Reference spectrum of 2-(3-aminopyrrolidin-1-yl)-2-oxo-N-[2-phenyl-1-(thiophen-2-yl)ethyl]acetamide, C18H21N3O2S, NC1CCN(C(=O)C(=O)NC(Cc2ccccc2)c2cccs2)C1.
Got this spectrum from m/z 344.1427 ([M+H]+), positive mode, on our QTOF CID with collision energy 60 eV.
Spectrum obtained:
91.0556 7.2 C7H7+
103.0547 16.4 C8H7+
128.0630 10.8
141.0706 15.1
147.0280 7.8
151.0539 6.3
152.0622 34.4
153.0707 100.0
154.0783 56.0
171.0256 16.0
172.0345 11.4
Collision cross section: 249.9
